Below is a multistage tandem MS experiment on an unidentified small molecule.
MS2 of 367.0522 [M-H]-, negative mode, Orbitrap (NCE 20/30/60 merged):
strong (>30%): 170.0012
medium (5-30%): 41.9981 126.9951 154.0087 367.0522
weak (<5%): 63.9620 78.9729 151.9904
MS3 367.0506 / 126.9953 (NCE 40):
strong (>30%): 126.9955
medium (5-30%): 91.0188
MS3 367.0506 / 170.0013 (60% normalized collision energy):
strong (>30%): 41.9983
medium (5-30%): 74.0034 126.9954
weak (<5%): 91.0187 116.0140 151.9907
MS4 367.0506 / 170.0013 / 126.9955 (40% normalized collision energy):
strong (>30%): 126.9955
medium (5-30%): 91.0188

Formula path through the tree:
C16H16ClN2O4S-, minus C10H12N2O3S gives C6H4ClO-
C16H16ClN2O4S-, minus C9H11NO2S gives C7H5ClNO2-, minus CHNO gives C6H4ClO-
Molecular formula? C16H17ClN2O4S. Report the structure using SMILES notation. C(Cc1ccc(S(N)(=O)=O)cc1)NC(=O)c1cc(Cl)ccc1OC.
